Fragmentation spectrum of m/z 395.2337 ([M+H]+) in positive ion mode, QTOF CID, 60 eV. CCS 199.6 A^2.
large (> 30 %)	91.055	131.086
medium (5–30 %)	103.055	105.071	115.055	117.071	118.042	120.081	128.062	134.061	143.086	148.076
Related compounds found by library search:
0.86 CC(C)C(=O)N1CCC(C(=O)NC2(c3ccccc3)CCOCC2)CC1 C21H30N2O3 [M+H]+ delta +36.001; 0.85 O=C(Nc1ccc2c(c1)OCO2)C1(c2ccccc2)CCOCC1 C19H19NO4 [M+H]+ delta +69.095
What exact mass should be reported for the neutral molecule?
394.2256
Elemental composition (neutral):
C24H30N2O3
Diagnostic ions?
91.055 = benzyl/tropylium
Any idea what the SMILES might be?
CC(C)N(C)C(=O)c1ccc(CNC(=O)C2(c3ccccc3)CCOCC2)cc1
